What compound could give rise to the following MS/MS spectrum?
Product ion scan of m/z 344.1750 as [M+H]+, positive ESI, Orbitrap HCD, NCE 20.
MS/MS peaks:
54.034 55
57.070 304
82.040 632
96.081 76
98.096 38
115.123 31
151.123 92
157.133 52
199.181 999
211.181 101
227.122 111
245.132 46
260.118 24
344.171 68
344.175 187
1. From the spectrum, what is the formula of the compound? C14H25N5O3S
2. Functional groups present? amide, sulfonamide, piperidine
3. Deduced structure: Cn1nncc1S(=O)(=O)N1CCCC(CNC(=O)C(C)(C)C)C1
